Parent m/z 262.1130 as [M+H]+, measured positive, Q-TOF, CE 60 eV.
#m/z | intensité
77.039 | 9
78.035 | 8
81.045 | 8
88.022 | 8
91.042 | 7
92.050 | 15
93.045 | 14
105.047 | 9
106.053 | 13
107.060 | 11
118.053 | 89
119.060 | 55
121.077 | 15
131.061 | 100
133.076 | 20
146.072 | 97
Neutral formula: C12H15N5S. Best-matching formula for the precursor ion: C12H16N5S+. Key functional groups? pyrrolidine. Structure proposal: CCc1nsc(N2CCC(c3cnccn3)C2)n1.
